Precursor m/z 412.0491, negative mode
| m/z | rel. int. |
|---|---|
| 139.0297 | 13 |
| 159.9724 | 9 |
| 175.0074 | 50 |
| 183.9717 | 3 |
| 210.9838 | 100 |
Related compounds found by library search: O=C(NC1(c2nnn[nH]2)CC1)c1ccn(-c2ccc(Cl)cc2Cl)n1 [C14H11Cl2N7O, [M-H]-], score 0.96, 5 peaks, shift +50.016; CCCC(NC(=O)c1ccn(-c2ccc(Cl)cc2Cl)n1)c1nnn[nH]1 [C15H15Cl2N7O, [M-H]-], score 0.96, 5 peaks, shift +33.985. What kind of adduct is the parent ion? [M-H]-. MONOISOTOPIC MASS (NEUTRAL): 413.0559. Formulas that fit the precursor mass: C18H13Cl2N7O (+1.2 ppm), C20H19Cl2F2NS (-4.7 ppm), C22H6F3N5O (+9.5 ppm); 233 CHNOPSFCl formulas within 10 ppm. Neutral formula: C18H13Cl2N7O. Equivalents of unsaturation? 15. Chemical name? 1-(2,4-dichlorophenyl)-N-[phenyl(1H-1,2,3,4-tetrazol-5-yl)methyl]-1H-pyrazole-3-carboxamide. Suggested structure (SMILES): O=C(NC(c1ccccc1)c1nn[nH]n1)c1ccn(-c2ccc(Cl)cc2Cl)n1. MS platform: Bruker timsTOF Pro 2. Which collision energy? 40 eV. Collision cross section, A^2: 206.6.
